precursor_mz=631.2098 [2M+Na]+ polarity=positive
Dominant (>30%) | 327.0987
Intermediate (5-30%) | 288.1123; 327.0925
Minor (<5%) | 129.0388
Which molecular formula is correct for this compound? C12H20N2O5S
MS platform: Bruker timsTOF Pro 2
Energy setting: 60 eV
Collision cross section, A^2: 227.4
